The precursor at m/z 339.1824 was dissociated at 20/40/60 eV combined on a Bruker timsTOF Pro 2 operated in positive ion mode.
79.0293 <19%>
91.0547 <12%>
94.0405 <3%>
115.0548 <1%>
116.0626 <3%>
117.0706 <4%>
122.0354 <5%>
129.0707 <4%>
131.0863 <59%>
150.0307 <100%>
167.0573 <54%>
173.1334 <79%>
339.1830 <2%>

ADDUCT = [M+H]+
FORMULA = C19H22N4O2
NAME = N2-[(1R)-7-(propan-2-yl)-1,2,3,4-tetrahydronaphthalen-1-yl]pyrazine-2,3-dicarboxamide
SMILES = C(N)(=O)c1nccnc1C(=O)NC1CCCc2ccc(C(C)C)cc21
